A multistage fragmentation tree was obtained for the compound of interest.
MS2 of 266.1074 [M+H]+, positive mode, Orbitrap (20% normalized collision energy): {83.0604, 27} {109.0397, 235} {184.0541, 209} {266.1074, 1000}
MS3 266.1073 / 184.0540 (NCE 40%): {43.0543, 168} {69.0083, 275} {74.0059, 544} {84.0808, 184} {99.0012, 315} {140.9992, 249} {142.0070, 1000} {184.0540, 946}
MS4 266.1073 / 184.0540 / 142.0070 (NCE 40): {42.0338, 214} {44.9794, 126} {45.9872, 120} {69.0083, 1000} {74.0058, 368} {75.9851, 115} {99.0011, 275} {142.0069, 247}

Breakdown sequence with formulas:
C11H16N5OS+, minus C4H6N2 gives C7H10N3OS+, minus C3H6 gives C4H4N3OS+
Q: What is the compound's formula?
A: C11H15N5OS
Q: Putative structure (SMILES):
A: CC(C)Cc1nnc(NC(=O)c2ccnn2C)s1
